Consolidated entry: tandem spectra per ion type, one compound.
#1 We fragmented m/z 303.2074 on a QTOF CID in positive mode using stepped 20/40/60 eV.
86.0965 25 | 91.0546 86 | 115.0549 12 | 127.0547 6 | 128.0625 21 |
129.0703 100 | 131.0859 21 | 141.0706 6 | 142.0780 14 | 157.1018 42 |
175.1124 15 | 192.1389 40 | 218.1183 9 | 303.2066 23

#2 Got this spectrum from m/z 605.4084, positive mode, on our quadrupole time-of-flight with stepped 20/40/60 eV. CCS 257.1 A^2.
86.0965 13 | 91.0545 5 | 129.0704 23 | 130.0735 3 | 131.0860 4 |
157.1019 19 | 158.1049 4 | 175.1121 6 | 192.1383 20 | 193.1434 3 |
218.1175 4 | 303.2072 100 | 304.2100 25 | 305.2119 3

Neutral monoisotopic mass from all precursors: 302.2001 from 303.2074 as [M+H]+, 302.2006 from 605.4084 as [2M+H]+.
Q: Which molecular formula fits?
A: C18H26N2O2
Q: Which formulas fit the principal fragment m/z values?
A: from the [M+H]+ precursor, 192.1389 C12H18NO+; 157.1018 C12H13+; 129.0703 C10H9+; 91.0546 C7H7+; 86.0965 C5H12N+
Q: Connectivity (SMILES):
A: O=C(NCC1CCC1)NCC1(c2ccccc2)CCOCC1
